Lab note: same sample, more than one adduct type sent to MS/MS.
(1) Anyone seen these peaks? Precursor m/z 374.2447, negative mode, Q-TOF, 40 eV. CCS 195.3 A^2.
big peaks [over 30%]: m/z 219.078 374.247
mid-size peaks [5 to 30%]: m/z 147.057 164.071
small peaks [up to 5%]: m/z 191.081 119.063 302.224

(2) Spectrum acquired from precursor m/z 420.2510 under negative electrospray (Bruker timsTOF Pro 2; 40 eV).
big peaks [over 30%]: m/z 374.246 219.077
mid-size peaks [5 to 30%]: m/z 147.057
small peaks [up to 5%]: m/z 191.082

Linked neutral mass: 375.2520 from 374.2447 as [M-H]-; 375.2528 from 420.2510 as [M+HCOO]-
Molecular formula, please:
C21H33N3O3
What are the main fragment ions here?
from the [M-H]- precursor, 219.078 C11H11N2O3-; 191.081 C10H11N2O2-; 164.071 C9H10NO2-; 147.057 C8H7N2O-; 119.063 C7H7N2-
SMILES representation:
COCC(=O)Nc1cccc(CNC(=O)N2CCC(C)(C)CC(C)(C)C2)c1
Known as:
N-{[3-(2-methoxyacetamido)phenyl]methyl}-3,3,5,5-tetramethylazepane-1-carboxamide
